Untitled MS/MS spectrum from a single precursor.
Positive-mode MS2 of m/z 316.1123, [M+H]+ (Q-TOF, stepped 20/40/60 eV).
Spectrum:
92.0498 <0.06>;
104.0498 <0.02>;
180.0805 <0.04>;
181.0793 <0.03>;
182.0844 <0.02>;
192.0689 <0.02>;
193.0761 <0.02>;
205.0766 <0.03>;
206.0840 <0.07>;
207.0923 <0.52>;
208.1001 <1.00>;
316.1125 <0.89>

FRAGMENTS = 208.1001 C14H12N2+, 207.0923 C14H11N2+, 206.0840 C14H10N2+
FORMULA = C16H17N3O2S
GROUPS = sulfonamide, benzene ring, pyridine, imidazole
SMILES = Cc1cccn2cc(-c3cccc(S(=O)(=O)N(C)C)c3)nc12
